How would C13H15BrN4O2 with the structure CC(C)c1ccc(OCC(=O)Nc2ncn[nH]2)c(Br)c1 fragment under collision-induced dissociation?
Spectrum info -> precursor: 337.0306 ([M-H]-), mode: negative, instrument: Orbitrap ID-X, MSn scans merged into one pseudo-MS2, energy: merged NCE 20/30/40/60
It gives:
big peaks (> 30 %)	78.9187	123.0310	212.9916	279.0247
mid-size peaks (5–30 %)	41.9983	93.0205	337.0305
small peaks (≤ 5 %)	65.0144
